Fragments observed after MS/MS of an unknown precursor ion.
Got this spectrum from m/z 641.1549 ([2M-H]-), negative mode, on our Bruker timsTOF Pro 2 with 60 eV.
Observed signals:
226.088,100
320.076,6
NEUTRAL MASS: 321.0813
PRECURSOR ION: C32H25F4N2O8-
FORMULA: C16H13F2NO4
GROUPS: carboxylic acid, amide, benzene ring
SMILES: O=C(O)c1cccc(CNC(=O)c2cccc(OC(F)F)c2)c1
NAME: 3-({[3-(difluoromethoxy)phenyl]formamido}methyl)benzoic acid
